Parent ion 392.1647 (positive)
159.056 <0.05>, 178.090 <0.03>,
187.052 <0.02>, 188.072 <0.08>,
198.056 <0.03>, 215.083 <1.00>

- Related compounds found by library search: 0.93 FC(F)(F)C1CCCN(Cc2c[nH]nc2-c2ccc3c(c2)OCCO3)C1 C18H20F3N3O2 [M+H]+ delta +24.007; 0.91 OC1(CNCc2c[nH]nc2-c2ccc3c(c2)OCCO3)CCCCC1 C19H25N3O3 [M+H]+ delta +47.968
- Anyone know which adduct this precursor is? [M+H]+
- Formula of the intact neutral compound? C19H25N3O4S
- Can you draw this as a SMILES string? CCS(=O)(=O)C1CCN(Cc2c[nH]nc2-c2ccc3c(c2)OCCO3)CC1
- Which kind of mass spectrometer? Bruker timsTOF Pro 2
- Which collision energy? 40 eV
- Collision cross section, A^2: 190.6
